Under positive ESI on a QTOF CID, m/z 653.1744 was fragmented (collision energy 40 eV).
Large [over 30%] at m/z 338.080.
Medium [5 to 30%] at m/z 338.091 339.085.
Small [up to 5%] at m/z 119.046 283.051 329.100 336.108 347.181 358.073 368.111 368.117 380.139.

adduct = [2M+Na]+
formula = C17H17NO3S
precursor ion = C34H34N2NaO6S2+
groups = carboxylic acid; amide; benzene ring; thiophene
smiles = Cc1cc(C(=O)Nc2ccc(C3CC3C(=O)O)cc2)c(C)s1
name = rac-(1R,2R)-2-[4-(2,5-dimethylthiophene-3-amido)phenyl]cyclopropane-1-carboxylic acid
